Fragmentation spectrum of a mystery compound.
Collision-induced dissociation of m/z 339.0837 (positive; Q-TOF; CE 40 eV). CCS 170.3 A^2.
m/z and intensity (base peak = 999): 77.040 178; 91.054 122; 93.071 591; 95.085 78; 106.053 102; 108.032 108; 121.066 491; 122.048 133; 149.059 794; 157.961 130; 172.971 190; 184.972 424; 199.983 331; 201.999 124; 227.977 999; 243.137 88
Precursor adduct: [M+H]+. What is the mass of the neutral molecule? 338.0742. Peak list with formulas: 227.977 C7H7BrN3O+, 199.983 C6H7BrN3+, 184.972 C6H6BrN2+, 172.971 C5H6BrN2+, 149.059 C7H7N3O+, 121.066 C8H9O+, 93.071 C7H9+, 77.040 C6H5+. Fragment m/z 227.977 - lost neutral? C7H13N. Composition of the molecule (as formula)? C14H19BrN4O. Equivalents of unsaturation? 7. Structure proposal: NC1CC2CC(C(=O)N3CCn4ncc(Br)c4C3)CC12.
